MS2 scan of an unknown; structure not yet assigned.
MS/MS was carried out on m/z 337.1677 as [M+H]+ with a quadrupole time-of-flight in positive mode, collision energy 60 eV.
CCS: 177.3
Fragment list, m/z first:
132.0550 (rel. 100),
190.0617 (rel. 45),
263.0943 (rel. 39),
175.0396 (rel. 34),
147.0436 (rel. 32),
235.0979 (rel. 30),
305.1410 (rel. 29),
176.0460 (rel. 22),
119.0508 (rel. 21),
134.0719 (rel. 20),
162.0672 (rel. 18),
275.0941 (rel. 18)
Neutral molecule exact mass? 336.1586. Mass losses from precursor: CH4O (methanol) to 305.1410. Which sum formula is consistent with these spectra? C19H20N4O2. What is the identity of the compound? 1-{4-methoxy-1-methyl-1H-pyrazolo[3,4-b]pyridine-5-carbonyl}-3-methyl-1,2,3,4-tetrahydroquinoline. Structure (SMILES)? COc1c(C(=O)N2CC(C)Cc3ccccc32)cnc2c1cnn2C.
